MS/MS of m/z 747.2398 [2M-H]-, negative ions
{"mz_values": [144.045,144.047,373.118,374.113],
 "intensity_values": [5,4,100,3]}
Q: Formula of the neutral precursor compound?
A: C20H17F3N2O2
Q: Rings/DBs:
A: 12
Q: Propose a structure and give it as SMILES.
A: Cc1ccc(C(CC(F)(F)F)NC(=O)c2c[nH]c(=O)c3ccccc23)cc1
Q: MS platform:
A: Bruker timsTOF Pro 2
Q: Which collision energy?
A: stepped 20/40/60 eV
Q: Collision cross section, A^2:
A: 269.7
